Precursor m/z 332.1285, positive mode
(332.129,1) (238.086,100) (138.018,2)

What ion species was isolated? [M+H]+. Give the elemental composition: C21H17NO3. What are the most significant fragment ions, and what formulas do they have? 238.086 C15H12NO2+. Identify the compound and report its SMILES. Cc1cccc2c1NC(=O)C2(c1ccc(O)cc1)c1ccc(O)cc1. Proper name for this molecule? BHPI. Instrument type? Orbitrap ID-X. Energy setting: NCE 15.
